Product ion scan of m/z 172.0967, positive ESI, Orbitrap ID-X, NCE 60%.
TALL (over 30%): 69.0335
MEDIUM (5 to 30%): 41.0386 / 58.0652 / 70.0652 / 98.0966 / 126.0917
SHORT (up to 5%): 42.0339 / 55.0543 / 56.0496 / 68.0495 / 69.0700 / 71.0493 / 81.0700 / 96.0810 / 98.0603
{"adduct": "[M+H]+", "fragments": "126.0917 C7H12NO+, 98.0966 C6H12N+, 70.0652 C4H8N+, 69.0335 C4H5O+, 58.0652 C3H8N+, 56.0496 C3H6N+, 55.0543 C4H7+, 41.0386 C3H5+", "neutral_losses": "CH2O2 (formic acid (or H2O + CO)) to 126.0917", "formula": "C8H13NO3", "groups": "carboxylic acid, lactam", "smiles": "CCC(C(=O)O)N1CCCC1=O"}
